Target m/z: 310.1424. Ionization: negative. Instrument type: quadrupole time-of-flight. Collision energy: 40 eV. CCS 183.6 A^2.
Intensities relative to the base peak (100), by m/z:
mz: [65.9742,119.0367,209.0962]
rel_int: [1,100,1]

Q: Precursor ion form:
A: [M-H]-
Q: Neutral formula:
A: C15H17N7O
Q: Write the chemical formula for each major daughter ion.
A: 119.0367 C5H3N4-
Q: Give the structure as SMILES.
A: Cc1c(C2C(Nc3cnc(C#N)cn3)CC(=O)N2C)cnn1C
